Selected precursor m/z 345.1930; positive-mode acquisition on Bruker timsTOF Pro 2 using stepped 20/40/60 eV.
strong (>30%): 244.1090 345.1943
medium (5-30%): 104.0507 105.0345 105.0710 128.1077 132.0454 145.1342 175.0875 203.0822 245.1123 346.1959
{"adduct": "[M+H]+", "neutral_mass": "344.1848", "formula": "C18H24N4O3", "fragments": "244.1090 C13H14N3O2+, 203.0822 C11H11N2O2+, 175.0875 C10H11N2O+, 145.1342 C7H17N2O+, 128.1077 C7H14NO+", "smiles": "c1(NC(=O)NCCN2CCC(O)CC2)c(C)noc1-c1ccccc1"}
